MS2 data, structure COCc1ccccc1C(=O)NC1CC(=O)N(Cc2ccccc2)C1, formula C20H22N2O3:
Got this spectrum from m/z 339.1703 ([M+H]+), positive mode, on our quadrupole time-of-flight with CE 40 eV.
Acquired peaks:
over 30% at m/z 91.055, 149.061.
5 to 30% at m/z 119.050, 134.061, 174.092.
up to 5% at m/z 96.045, 116.051.
